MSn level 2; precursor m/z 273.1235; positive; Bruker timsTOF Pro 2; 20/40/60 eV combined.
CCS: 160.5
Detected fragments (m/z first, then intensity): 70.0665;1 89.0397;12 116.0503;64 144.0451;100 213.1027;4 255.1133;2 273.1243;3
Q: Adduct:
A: [M+H]+
Q: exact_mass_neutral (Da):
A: 272.1161
Q: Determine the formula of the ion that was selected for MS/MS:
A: C15H17N2O3+
Q: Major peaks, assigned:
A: 213.1027 C13H13N2O+; 144.0451 C9H6NO+; 116.0503 C8H6N+
Q: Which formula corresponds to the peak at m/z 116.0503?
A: C8H6N+
Q: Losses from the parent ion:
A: C2H4O2 (acetic acid) to 213.1027
Q: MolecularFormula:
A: C15H16N2O3
Q: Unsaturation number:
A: 9
Q: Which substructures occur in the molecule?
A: carboxylic acid, amide, benzene ring, indole, pyrrolidine
Q: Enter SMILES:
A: O=C(O)CC1CCCN1C(=O)c1cccc2cc[nH]c12
Q: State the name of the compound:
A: 2-[1-(1H-indole-7-carbonyl)pyrrolidin-2-yl]acetic acid
